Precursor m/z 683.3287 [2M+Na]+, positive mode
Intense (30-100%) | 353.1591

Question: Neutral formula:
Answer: C17H22N4O3
Question: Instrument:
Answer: Bruker timsTOF Pro 2
Question: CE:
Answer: 40 eV
Question: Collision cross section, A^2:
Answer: 260.0
